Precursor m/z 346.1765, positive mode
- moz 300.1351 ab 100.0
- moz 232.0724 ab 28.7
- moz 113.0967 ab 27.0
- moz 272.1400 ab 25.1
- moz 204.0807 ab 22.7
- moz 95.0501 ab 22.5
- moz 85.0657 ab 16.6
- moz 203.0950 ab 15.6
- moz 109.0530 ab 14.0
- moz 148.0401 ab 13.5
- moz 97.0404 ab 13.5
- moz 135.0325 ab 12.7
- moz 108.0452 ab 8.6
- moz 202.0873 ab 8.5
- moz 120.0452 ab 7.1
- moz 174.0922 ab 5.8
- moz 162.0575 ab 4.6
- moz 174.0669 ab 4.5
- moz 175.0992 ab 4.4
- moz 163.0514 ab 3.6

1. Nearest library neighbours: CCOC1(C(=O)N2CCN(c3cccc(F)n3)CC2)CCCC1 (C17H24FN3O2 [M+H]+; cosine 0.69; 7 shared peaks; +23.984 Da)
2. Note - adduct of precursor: [M+H]+
3. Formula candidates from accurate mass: C10H25ClFN7O3 (+0.2 ppm), C18H23N3O4 (+1.1 ppm), C16H28FN3S2 (-4.8 ppm); 47 CHNOPSFCl formulas within 10 ppm
4. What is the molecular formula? C18H23N3O4
5. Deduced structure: CCOC1(C(=O)Nc2ccc(OCc3nc(C)no3)cc2)CCCC1
6. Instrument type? Bruker timsTOF Pro 2
7. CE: stepped 20/40/60 eV
8. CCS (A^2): 191.4
